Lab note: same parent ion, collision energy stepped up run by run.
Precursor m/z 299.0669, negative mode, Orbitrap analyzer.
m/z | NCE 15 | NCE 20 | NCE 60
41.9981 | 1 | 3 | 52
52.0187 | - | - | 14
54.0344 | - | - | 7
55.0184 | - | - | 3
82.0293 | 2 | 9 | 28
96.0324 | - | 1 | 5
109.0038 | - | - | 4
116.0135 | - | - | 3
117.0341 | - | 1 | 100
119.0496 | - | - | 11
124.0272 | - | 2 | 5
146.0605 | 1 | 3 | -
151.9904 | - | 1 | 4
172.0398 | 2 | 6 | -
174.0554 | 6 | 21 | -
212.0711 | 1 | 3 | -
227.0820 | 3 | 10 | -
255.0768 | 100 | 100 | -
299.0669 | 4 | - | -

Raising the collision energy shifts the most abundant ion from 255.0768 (C14H11N2O3-) to 117.0341 (C8H5O-).
Adduct	[M-H]-
Fragments	255.0768 C14H11N2O3-; 174.0554 C10H8NO2-; 119.0496 C8H7O-; 117.0341 C8H5O-; 82.0293 C4H4NO-; 52.0187 C3H2N-; 41.9981 CNO-
Formula	C15H12N2O5
Smiles	Cc1ocnc1C(=O)NCc1c(C(=O)O)oc2ccccc12
